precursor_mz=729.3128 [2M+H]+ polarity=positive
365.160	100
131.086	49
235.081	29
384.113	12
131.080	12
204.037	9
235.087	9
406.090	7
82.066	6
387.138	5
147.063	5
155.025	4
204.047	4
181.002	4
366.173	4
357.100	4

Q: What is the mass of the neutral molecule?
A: 364.1535
Q: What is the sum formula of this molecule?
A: C20H20N4O3
Q: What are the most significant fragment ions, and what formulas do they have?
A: 365.160 C20H21N4O3+; 235.081 C10H11N4O3+; 131.086 C10H11+
Q: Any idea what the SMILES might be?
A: c1(O)nc2nc(C(=O)N(C)C3CCc4ccccc4C3)cc(C)c2c(=O)[nH]1
Q: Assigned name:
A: 2-hydroxy-N,5-dimethyl-4-oxo-N-(1,2,3,4-tetrahydronaphthalen-2-yl)-3H,4H-pyrido[2,3-d]pyrimidine-7-carboxamide
Q: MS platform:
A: Bruker timsTOF Pro 2
Q: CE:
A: stepped 20/40/60 eV
Q: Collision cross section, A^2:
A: 260.5
